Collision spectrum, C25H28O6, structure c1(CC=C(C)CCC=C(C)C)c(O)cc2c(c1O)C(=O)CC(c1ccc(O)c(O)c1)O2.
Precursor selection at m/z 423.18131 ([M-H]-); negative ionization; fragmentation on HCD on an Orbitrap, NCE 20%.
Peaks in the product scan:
287.12732|100 (C17H19O4-); 423.17908|65 (C25H27O6-)
135.04500|16 (C8H7O2-); 261.14813|6 (C16H21O3-)
181.05023|4 (C9H9O4-); 395.18426|3 (C24H27O5-)
